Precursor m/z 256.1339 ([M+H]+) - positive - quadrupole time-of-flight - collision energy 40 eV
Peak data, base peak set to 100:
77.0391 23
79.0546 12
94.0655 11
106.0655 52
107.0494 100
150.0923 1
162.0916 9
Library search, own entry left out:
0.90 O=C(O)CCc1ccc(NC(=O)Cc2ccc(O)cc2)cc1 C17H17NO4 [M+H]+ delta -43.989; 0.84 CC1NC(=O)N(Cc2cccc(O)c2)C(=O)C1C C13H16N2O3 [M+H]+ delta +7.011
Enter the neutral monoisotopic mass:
255.1259
Identify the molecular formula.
C16H17NO2
Major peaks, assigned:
162.0916 C10H12NO+; 107.0494 C7H7O+; 106.0655 C7H8N+; 94.0655 C6H8N+; 79.0546 C6H7+; 77.0391 C6H5+
Substructure-indicative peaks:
77.0391 = phenyl
Functional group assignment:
amide, benzene ring
Output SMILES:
C(=O)(CC)Nc1cccc(COc2ccccc2)c1
